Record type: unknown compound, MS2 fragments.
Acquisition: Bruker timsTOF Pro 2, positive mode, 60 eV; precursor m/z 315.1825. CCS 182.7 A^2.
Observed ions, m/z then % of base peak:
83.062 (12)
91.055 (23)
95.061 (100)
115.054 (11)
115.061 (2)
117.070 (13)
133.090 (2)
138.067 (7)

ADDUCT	[M+H]+
NEUTRAL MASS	314.1743
PRECURSOR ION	C17H23N4O2+
FRAGMENTS	117.070 C9H9+; 95.061 C5H7N2+; 91.055 C7H7+
DIAGNOSTIC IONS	91.055 = benzyl/tropylium
FORMULA	C17H22N4O2
RDBE	9
SMILES	c1(CNC(=O)N2CCOC(Cc3ccccc3)C2)cnn(C)c1
